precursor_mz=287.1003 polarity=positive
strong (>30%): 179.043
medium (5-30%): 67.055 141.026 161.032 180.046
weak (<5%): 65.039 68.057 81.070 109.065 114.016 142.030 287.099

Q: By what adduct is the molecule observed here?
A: [M+H]+
Q: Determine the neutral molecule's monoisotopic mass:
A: 286.0929
Q: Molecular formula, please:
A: C13H13F3N2O2
Q: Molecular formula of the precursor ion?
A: C13H14F3N2O2+
Q: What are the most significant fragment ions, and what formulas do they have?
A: 179.043 C6H6F3N2O+, 161.032 C6H4F3N2+, 141.026 C6H3F2N2+, 67.055 C5H7+, 65.039 C5H5+
Q: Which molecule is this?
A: 2-(cyclopent-2-en-1-yl)-N-[2-oxo-5-(trifluoromethyl)-1,2-dihydropyridin-3-yl]acetamide
Q: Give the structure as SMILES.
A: C1C=CC(CC(=O)Nc2cc(C(F)(F)F)c[nH]c2=O)C1
Q: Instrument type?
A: Bruker timsTOF Pro 2
Q: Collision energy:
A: stepped 20/40/60 eV
Q: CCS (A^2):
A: 159.8
